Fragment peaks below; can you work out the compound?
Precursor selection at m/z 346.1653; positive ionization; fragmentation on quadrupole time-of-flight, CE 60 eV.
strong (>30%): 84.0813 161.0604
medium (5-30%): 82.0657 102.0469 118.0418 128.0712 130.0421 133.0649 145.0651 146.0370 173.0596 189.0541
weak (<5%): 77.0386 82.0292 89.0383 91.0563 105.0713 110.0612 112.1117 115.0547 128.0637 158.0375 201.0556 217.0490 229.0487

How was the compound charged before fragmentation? [M+H]+
Provide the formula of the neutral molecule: C19H23NO5
Annotation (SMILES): COc1ccc2c(CC(=O)N3CCCC(OCC)C3)cc(=O)oc2c1
